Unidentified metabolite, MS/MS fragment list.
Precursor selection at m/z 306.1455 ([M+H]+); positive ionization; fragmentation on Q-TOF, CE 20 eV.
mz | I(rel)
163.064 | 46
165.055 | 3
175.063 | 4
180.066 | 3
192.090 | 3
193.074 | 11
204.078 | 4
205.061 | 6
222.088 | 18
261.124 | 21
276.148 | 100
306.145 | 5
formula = C15H19N3O4
smiles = CCCCC(=O)Nc1nonc1-c1ccc(OC)c(OC)c1
